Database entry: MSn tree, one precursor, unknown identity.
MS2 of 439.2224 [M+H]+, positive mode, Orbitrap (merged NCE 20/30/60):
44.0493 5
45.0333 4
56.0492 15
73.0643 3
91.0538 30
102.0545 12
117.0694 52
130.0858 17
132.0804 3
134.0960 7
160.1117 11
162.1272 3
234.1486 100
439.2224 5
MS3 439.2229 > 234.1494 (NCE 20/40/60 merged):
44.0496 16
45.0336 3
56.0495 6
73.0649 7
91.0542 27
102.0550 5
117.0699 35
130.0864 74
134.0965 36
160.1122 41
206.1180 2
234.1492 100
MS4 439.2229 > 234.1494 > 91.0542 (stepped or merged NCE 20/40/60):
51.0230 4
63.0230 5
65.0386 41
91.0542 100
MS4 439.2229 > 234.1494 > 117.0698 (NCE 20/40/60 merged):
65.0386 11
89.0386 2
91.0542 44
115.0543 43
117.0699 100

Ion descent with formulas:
C25H31N2O5+ -(C11H11NO3)-> C14H20NO2+ -(C7H13NO2)-> C7H7+
C25H31N2O5+ -(C11H11NO3)-> C14H20NO2+ -(C5H11NO2)-> C9H9+
formula: C25H30N2O5
class: Amino acids, peptides, and analogues
smiles: CCOC(=O)C(CCc1ccccc1)NC(C)C(=O)N1Cc2ccccc2CC1C(=O)O
name: quinapril
